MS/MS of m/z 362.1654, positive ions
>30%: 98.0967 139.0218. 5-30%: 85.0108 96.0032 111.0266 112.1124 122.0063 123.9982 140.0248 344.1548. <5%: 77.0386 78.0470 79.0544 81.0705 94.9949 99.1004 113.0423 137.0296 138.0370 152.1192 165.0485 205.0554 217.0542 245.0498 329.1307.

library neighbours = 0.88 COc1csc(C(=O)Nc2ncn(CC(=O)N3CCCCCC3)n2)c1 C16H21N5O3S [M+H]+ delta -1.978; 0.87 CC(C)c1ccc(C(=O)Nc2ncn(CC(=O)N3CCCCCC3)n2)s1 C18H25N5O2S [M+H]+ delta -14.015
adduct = [M+H]+
formula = C17H23N5O2S
precursor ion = C17H24N5O2S+
fragments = 139.0218 C7H7OS+; 98.0967 C6H12N+; 85.0108 C4H5S+
smiles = n1cn(CC(=O)N2CCCCCC2)nc1NC(=O)c1ccc(CC)s1
name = N-{1-[2-(azepan-1-yl)-2-oxoethyl]-1H-1,2,4-triazol-3-yl}-5-ethylthiophene-2-carboxamide
instrument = Bruker timsTOF Pro 2
collision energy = 60 eV
ccs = 195.1
